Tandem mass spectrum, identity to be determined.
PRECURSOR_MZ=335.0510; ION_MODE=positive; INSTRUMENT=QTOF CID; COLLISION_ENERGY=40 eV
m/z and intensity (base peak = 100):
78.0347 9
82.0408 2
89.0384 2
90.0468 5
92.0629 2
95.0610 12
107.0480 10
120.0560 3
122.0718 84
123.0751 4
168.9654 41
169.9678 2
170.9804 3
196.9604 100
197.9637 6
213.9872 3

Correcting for [M+H]+, the parent compound comes out at 335.0510 - 1.0073 = 334.0437 Da.
The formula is C14H15BrN4O (+2.4 ppm, RDBE 9).
The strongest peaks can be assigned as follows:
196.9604 C8H6BrO+, loss of C6H10N4
168.9654 C7H6Br+, loss of C7H10N4O
122.0718 C6H8N3+, loss of C8H8BrNO
90.0468 C7H6+, loss of C7H10BrN4O
78.0347 C5H4N+, loss of C9H12BrN3O
Give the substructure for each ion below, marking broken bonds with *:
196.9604 *C(=O)c1ccc(C)c(Br)c1
168.9654 *c1ccc(C)c(Br)c1
122.0718 *C1(c2nnc[nH]2)CCC1
90.0468 *c1ccc(C)c(*)c1
Pretty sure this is Cc1ccc(C(=O)NC2(c3nnc[nH]3)CCC2)cc1Br - formula checks out as C14H15BrN4O.
